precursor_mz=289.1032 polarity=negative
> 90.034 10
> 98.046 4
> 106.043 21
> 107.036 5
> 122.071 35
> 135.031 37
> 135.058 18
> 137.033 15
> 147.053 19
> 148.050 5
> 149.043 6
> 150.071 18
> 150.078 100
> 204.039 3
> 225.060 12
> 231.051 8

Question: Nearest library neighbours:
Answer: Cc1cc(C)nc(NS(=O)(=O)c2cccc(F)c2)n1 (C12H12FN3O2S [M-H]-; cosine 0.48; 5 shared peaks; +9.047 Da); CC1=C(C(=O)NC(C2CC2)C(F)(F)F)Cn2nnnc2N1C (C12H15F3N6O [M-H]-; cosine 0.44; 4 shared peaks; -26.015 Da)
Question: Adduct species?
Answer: [M-H]-
Question: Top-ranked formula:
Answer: C10H13F3N6O
Question: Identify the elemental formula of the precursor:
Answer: C10H12F3N6O-
Question: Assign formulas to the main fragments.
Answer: 231.051 C8H6F3N4O-, 225.060 C9H7F2N4O-, 150.078 C6H8N5-, 98.046 C2H4N5-, 90.034 C6H4N-
Question: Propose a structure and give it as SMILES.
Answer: CC1=C(C(=O)NCCC(F)(F)F)Cn2nnnc2N1C
Question: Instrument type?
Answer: Bruker timsTOF Pro 2
Question: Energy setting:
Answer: 40 eV
Question: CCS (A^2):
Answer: 180.1
